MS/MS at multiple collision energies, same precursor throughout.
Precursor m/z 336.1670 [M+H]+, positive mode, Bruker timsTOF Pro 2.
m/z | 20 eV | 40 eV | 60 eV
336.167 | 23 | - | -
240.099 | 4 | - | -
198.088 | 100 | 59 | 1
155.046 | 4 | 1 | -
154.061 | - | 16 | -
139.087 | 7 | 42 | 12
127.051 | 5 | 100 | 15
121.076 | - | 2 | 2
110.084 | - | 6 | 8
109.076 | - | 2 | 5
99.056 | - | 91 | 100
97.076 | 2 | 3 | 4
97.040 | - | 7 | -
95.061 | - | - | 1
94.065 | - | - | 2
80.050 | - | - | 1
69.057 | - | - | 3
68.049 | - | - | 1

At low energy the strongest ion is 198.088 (C8H12N3O3+), but at high energy 99.056 (C4H7N2O+) outgrows it.
Q: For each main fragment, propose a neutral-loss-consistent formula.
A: 198.088 C8H12N3O3+, 154.061 C6H8N3O2+, 139.087 C7H11N2O+, 127.051 C5H7N2O2+, 99.056 C4H7N2O+
Q: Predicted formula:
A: C15H21N5O4
Q: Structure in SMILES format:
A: CN1CC(=O)N(CC(=O)N2CCOCC2c2c(C)n[nH]c2C)C1=O
Q: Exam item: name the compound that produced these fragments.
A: 3-{2-[3-(3,5-dimethyl-1H-pyrazol-4-yl)morpholin-4-yl]-2-oxoethyl}-1-methylimidazolidine-2,4-dione
